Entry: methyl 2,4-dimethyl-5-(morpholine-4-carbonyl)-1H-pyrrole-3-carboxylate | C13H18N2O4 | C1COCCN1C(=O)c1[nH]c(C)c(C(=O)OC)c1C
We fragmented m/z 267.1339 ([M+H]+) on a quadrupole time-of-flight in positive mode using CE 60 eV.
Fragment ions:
<peaks>
65.039; 42
70.028; 33
70.065; 10
77.039; 10
79.018; 55
80.050; 9
88.076; 20
92.049; 96
94.065; 14
97.064; 16
109.053; 11
120.045; 100
122.060; 30
148.040; 31
150.056; 12
180.064; 18
</peaks>
